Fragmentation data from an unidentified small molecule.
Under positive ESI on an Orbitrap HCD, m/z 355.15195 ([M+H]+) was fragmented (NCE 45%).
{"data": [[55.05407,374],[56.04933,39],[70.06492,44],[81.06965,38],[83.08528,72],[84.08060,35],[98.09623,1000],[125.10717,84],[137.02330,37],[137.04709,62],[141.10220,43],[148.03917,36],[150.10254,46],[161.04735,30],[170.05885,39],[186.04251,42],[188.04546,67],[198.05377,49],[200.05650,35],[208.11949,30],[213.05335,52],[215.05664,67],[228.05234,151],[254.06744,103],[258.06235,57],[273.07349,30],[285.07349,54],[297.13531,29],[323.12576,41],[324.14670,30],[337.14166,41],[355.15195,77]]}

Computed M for [M+H]+: 355.15195 - 1.0073 = 354.1447
Searched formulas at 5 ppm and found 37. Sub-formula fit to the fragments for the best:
C17H18N6O3 +1.8 ppm, 92%
C9H19F5N6O3 +2.2 ppm, 77%
C13H23FN2O8 +2.3 ppm, 80%
C14H22ClF3N4O +3.5 ppm, 82%
C13H22F3N4O2P +4.0 ppm, 79%
Formula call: C17H18N6O3 | +1.8 ppm | RDBE 12
Subformula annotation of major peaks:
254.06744 C12H8N5O2+, loss of C5H11NO
228.05234 C10H6N5O2+, loss of C7H13NO
98.09623 C6H12N+, loss of C11H7N5O3
83.08528 C6H11+, loss of C11H8N6O3
55.05407 C4H7+, loss of C13H12N6O3
Fragment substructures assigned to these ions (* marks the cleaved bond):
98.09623 *N1CCCC(C)C1
83.08528 *CCCC(C)C*
The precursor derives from N-(1,3-benzodioxol-5-yl)-6-(3-methylpiperidin-1-yl)[1,2,5]oxadiazolo[3,4-b]pyrazin-5-amine (C17H18N6O3), SMILES CC1CCCN(c2nc3nonc3nc2Nc2ccc3c(c2)OCO3)C1.
